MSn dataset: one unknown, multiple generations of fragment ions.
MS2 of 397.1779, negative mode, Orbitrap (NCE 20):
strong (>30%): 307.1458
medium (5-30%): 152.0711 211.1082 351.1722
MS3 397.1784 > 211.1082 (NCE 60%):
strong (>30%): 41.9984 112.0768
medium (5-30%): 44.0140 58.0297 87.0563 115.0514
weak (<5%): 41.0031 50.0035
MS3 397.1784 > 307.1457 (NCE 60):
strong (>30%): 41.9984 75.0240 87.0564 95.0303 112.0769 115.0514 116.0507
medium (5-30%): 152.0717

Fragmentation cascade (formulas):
C19H26FN2O6- -(C9H11FO3)-> C10H15N2O3-
ADDUCT: [M+HCOO]-
FORMULA: C18H25FN2O4
SMILES: CC(O)C(NC(=O)C1CCCC1)C(=O)NCC(O)c1ccccc1F
